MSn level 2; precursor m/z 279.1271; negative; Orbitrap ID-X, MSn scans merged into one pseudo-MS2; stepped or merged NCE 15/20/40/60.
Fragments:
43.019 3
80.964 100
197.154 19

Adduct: [M-H]-
Candidate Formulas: C12H24O5S (-0.2 ppm), C14H21N2O2P (+1.1 ppm), C10H18F2N4O3 (-1.1 ppm), C11H22FN2O3P (-3.0 ppm), C12H22ClFN2O2 (-3.6 ppm); 8 CHNOPSFCl formulas within 5 ppm
Formula: C12H24O5S
Fragments: 197.154 C12H21O2-; 80.964 HO3S-; 43.019 C2H3O-
Class: Organic oxygen compounds > Organooxygen compounds
Smiles: C(=O)(CCCCCCCCC)CC(O)S(=O)(=O)O
Name: Houttuyfonate
